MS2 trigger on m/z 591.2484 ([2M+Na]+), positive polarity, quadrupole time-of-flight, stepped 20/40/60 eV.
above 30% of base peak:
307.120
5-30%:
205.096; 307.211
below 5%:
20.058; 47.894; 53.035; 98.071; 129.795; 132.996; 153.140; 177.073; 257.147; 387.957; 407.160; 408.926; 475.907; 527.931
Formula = C12H20N4O2S
Groups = tertiary amine, sulfonamide, pyrrolidine, imidazole
Smiles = O=S(=O)(c1ncc[nH]1)N1CCCC1CN1CCCC1
